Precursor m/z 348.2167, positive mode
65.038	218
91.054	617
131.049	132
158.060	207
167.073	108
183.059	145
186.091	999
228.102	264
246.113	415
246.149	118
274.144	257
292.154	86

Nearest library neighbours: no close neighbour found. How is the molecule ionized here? [M+H]+. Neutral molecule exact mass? 347.2097. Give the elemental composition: C20H29NO4. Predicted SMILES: CCOC(=O)C1(Cc2ccccc2)CCCN(C(=O)OC(C)(C)C)C1. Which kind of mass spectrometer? Orbitrap ID-X, MSn scans merged into one pseudo-MS2. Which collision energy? NCE 20/40/45/60 merged.
